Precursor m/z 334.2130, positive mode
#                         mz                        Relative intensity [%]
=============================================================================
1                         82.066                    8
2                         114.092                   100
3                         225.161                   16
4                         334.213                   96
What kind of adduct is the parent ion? [M+H]+. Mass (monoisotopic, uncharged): 333.2052. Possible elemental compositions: C18H27N3O3 (+1.4 ppm), C16H32NO4P (-3.5 ppm), C18H30ClF2N (+6.7 ppm), C15H31N3O3S (-8.7 ppm), C13H25F2N7O (-9.4 ppm); 17 CHNOPSFCl formulas within 10 ppm. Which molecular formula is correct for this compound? C18H27N3O3. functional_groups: amide, methoxy, tertiary amine, pyridine, piperidine, pyrrolidine. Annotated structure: COC1CC(C(=O)N2CCC(Oc3cc(C)ccn3)CC2)N(C)C1. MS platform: Bruker timsTOF Pro 2. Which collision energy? 20 eV. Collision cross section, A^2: 186.7.
